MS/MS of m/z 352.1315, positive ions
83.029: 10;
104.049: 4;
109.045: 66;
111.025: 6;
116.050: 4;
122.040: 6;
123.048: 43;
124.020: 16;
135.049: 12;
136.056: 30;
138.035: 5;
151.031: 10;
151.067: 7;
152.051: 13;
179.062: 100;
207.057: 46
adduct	[M+H]+
neutral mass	351.1230
formula	C16H18FN3O5
groups	carboxylic acid, amide, urea, benzene ring, morpholine, aryl fluoride
name	2-{4-[2-fluoro-5-(2-oxoimidazolidin-1-yl)benzoyl]morpholin-3-yl}acetic acid
smiles	C(=O)(c1cc(N2CCNC2=O)ccc1F)N1CCOCC1CC(=O)O
instrument	Bruker timsTOF Pro 2
collision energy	60 eV
ccs	175.2
